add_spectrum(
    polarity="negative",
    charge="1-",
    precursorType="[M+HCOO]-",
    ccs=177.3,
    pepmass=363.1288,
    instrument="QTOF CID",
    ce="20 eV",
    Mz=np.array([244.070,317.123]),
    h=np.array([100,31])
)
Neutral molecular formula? C13H17F3N4O2
Best-matching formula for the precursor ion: C14H18F3N4O4-
Product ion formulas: 317.123 C13H16F3N4O2-, 244.070 C10H9F3N3O-
Detected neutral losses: CH2O2 (formic acid from the adduct) to 317.123
In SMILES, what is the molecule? CNC(=O)CC1(O)CCCN(c2ccc(C(F)(F)F)nn2)C1
